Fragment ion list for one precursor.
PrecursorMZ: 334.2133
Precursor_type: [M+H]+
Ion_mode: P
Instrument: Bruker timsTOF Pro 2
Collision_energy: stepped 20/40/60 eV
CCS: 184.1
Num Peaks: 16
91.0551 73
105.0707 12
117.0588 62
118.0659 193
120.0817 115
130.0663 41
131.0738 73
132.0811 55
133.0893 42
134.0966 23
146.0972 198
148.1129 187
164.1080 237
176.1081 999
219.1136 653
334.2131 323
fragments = 219.1136 C12H15N2O2+, 176.1081 C11H14NO+, 164.1080 C10H14NO+
formula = C18H27N3O3
groups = aniline nitrogen, urea, benzene ring, morpholine
smiles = CCOC1CC(NC(=O)NCc2ccccc2N2CCOCC2)C1
name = 1-{[2-(morpholin-4-yl)phenyl]methyl}-3-[(1r,3r)-3-ethoxycyclobutyl]urea
